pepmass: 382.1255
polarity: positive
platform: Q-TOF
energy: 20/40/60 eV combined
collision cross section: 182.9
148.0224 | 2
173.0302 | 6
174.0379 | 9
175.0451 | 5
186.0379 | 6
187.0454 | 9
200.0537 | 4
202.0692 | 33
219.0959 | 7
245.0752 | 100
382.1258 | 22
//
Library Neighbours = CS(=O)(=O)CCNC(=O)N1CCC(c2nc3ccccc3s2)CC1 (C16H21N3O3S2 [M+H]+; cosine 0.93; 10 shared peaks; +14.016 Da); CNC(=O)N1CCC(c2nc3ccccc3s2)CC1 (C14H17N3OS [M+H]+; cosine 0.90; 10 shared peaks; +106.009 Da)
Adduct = [M+H]+
Neutral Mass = 381.1181
Formula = C17H23N3O3S2
Fragments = 245.0752 C13H13N2OS+, 219.0959 C12H15N2S+, 202.0692 C12H12NS+, 186.0379 C11H8NS+, 174.0379 C10H8NS+
Groups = sulfone, urea, benzene ring, piperidine, thiazole
Smiles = CC(CS(C)(=O)=O)NC(=O)N1CCC(c2nc3ccccc3s2)CC1
